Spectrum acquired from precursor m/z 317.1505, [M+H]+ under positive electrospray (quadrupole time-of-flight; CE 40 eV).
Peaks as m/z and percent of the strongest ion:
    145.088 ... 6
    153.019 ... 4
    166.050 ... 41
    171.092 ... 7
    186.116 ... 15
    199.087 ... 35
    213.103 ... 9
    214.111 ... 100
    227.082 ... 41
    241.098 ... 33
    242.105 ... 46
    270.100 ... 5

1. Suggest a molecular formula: C17H20N2O4
2. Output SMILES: COC(=O)c1coc(C(=O)N(C)c2ccc(C)c(N(C)C)c2)c1
